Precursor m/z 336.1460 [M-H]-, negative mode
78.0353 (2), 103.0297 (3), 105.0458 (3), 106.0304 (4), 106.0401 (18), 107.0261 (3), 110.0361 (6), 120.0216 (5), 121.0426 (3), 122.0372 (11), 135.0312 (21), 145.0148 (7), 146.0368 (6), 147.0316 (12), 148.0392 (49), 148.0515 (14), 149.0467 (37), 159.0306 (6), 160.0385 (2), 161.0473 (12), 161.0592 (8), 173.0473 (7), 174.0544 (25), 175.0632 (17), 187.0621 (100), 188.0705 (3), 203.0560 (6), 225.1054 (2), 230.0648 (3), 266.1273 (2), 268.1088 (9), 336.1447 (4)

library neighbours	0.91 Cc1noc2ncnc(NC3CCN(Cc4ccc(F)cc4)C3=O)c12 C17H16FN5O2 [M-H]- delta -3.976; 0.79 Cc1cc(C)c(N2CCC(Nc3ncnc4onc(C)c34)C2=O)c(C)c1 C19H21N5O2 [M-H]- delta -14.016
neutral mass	337.1539
candidate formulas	C18H19N5O2 (-1.8 ppm), C11H24F4N3O2P (-2.8 ppm), C15H25F2NO3S (+2.8 ppm), C12H23F4NO5 (+6.1 ppm), C12H21F2N5O4 (-8.6 ppm); 35 CHNOPSFCl formulas within 10 ppm
formula	C18H19N5O2
smiles	n1cnc(NC2CCN(Cc3ccc(C)cc3)C2=O)c2c(C)noc12
instrument	Bruker timsTOF Pro 2
collision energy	40 eV
ccs	194.8
